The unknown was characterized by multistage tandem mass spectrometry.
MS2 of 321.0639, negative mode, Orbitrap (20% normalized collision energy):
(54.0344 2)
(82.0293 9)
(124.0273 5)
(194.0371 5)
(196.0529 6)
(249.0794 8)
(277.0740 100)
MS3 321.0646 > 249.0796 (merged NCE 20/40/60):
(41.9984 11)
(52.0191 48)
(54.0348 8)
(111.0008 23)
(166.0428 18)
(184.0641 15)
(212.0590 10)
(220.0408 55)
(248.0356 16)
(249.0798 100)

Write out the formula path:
C15H14ClN2O4- -(C2O3)-> C13H14ClN2O-
Question: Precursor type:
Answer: [M-H]-
Question: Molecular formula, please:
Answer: C15H15ClN2O4
Question: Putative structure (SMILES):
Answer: CCC(NC(=O)c1ncoc1C)(C(=O)O)c1ccc(Cl)cc1
